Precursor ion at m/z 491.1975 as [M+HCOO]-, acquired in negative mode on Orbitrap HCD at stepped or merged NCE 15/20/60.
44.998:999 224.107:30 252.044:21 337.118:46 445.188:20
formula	C22H30N4O4S
smiles	n1oc(CC)nc1-c1ccc(S(=O)(=O)N2CCC(C(=O)NC3CCCCC3)CC2)cc1
name	N-CYCLOHEXYL-1-[4-(5-ETHYL-1,2,4-OXADIAZOL-3-YL)BENZENESULFONYL]PIPERIDINE-4-CARBOXAMIDE
